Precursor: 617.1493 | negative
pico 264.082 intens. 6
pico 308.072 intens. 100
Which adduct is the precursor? [2M-H]-
Provide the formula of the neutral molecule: C13H15N3O4S
Any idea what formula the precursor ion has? C26H29N6O8S2-
Unsaturation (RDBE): 8
Instrument: Bruker timsTOF Pro 2
Which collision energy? 20 eV
Collision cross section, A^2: 224.7
